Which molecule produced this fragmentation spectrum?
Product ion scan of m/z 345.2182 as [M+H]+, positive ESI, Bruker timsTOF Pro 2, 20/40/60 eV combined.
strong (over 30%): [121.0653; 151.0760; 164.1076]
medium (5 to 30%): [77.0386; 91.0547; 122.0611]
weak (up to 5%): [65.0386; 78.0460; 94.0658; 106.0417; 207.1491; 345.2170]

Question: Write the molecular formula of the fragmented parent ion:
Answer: C20H29N2O3+
Question: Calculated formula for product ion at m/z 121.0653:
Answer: C8H9O+
Question: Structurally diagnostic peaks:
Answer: 121.0653 = methoxybenzyl, 91.0547 = benzyl/tropylium, 77.0386 = phenyl
Question: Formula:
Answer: C20H28N2O3
Question: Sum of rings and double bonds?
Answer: 8
Question: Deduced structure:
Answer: c1c(C(=O)N(C)Cc2ccc(OC)cc2OC)c(C)n(C(C)C)c1C
